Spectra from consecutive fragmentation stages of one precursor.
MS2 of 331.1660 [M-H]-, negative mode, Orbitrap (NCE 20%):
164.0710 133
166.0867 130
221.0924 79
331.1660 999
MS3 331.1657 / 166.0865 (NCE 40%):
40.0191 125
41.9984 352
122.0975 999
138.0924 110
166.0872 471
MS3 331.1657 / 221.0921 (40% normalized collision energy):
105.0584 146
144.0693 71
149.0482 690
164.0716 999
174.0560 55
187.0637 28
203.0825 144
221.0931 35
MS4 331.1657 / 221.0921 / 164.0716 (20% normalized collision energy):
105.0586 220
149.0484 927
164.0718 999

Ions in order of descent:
C18H23N2O4-, minus C9H11NO2 gives C9H12NO2-
C18H23N2O4-, minus C7H10O gives C11H13N2O3-, minus C2H3NO gives C9H10NO2-
Q: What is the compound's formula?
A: C18H24N2O4
Q: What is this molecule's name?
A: Methyl 4-(2-(cyclohexanecarboxamido)acetamido)-3-methylbenzoate
Q: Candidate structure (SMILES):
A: C(NC(=O)C1CCCCC1)C(=O)Nc1ccc(C(=O)OC)cc1C
